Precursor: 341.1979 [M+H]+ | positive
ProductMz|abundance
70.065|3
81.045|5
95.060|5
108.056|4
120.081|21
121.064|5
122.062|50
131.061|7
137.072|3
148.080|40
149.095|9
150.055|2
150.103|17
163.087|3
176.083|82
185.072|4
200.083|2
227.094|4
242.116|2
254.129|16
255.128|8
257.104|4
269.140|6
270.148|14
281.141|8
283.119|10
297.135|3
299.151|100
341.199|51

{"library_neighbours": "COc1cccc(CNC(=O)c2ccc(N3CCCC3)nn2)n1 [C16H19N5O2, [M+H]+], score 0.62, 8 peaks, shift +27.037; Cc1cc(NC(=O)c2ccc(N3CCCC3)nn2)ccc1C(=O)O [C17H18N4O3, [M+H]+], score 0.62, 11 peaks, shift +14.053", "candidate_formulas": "C19H24N4O2 (+2.1 ppm), C15H29FO7 (+2.6 ppm), C15H20N10 (+9.9 ppm); 39 CHNOPSFCl formulas within 10 ppm", "formula": "C19H24N4O2", "precursor_ion": "C19H25N4O2+", "name": "N-[2-methyl-4-(propan-2-yloxy)phenyl]-6-(pyrrolidin-1-yl)pyridazine-3-carboxamide", "smiles": "Cc1cc(OC(C)C)ccc1NC(=O)c1ccc(N2CCCC2)nn1", "instrument": "Bruker timsTOF Pro 2", "collision_energy": "40 eV", "ccs": "199.5"}
